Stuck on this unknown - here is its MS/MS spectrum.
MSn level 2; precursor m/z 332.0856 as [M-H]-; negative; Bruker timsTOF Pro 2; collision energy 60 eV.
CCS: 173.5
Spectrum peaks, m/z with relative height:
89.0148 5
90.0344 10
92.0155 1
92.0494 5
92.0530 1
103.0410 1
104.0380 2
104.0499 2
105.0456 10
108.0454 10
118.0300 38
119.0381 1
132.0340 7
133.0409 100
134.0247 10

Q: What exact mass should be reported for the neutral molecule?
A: 333.0925
Q: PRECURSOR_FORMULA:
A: C16H12F2N3O3-
Q: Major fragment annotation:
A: 133.0409 C7H5N2O-, 118.0300 C7H4NO-, 108.0454 C6H6NO-
Q: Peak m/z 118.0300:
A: C7H4NO-
Q: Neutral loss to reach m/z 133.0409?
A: C9H7F2NO2
Q: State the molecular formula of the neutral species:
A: C16H13F2N3O3
Q: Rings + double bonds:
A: 11
Q: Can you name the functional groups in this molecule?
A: amide, nitrile, benzene ring, pyridine
Q: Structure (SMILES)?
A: Cc1ccn(CC(=O)Nc2ccccc2OC(F)F)c(=O)c1C#N
